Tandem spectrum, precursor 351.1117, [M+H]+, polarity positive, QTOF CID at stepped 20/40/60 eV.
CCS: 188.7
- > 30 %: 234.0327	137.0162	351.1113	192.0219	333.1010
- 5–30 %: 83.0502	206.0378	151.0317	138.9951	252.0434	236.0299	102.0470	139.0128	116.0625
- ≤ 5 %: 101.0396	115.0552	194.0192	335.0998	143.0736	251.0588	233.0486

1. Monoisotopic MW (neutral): 350.1033
2. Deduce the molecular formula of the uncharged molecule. C17H19ClN2O4
3. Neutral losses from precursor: H2O (water) to 333.1010
4. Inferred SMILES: O=C(CCc1ncc(-c2ccccc2Cl)o1)NCC1(O)CCOC1
5. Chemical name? 3-[5-(2-chlorophenyl)-1,3-oxazol-2-yl]-N-[(3-hydroxyoxolan-3-yl)methyl]propanamide
